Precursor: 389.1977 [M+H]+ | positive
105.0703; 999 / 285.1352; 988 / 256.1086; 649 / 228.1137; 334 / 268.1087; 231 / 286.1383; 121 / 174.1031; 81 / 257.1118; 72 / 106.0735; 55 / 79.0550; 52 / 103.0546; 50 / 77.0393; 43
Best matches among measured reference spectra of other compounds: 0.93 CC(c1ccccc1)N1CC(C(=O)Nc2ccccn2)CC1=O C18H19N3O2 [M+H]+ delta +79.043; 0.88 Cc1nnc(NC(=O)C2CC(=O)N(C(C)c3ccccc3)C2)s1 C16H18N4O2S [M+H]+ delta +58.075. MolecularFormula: C23H24N4O2. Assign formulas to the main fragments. 285.1352 C15H17N4O2+; 256.1086 C14H14N3O2+; 105.0703 C8H9+. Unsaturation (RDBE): 14. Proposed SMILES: CC(c1ccccc1)N1CC(C(=O)Nc2cccc(-c3nccn3C)c2)CC1=O. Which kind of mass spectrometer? Bruker timsTOF Pro 2. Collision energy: 40 eV. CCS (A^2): 189.0.
